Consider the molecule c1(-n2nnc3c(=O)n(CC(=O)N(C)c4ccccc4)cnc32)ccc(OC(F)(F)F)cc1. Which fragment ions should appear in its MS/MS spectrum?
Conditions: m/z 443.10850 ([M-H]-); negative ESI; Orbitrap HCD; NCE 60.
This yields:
M/Z	65.99806	84.98996	93.00874	106.06548	117.04503	132.03200	156.03195	198.02963	200.03230	201.02702	211.03760	225.02702	252.03775	261.09076	280.03259	308.02795
rel_int	3	74	6	15	100	25	4	3	3	18	22	11	5	3	36	5
label	-	-	-	-	-	C5H2N5-	-	-	-	-	-	-	-	-	-	-
